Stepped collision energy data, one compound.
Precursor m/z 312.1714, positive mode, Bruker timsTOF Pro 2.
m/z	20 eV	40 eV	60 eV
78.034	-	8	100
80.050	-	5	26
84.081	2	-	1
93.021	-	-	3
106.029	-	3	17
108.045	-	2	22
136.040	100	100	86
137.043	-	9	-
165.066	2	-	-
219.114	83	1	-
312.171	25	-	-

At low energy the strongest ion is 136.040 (C7H6NO2+), but at high energy 78.034 (C5H4N+) outgrows it.
{"adduct": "[M+H]+", "fragments": "219.114 C12H15N2O2+, 136.040 C7H6NO2+, 108.045 C6H6NO+, 106.029 C6H4NO+, 80.050 C5H6N+, 78.034 C5H4N+", "formula": "C18H21N3O2", "smiles": "COc1ncccc1C(=O)N1CCCC(Nc2ccccc2)C1"}
